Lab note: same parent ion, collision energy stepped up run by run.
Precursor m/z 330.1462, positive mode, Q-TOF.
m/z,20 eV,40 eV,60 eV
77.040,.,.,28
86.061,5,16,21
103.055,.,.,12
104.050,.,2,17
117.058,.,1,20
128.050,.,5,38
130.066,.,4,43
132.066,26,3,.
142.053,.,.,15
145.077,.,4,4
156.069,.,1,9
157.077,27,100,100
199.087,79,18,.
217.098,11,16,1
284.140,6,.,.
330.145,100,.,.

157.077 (C10H9N2+) becomes the base peak at high energy, while 330.145 (C17H20N3O4+) holds that role at low energy.
Precursor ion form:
[M+H]+
Major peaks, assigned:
199.087 C12H11N2O+; 157.077 C10H9N2+; 142.053 C9H6N2+; 132.066 C5H10NO3+; 128.050 C9H6N+; 86.061 C4H8NO+; 77.040 C6H5+
So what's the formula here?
C17H19N3O4
Annotated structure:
O=C(O)C1COCCN1C(=O)CCc1cnn(-c2ccccc2)c1
